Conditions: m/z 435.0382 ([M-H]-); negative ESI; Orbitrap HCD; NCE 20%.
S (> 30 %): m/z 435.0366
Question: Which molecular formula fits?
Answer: C19H21BrN2O3S
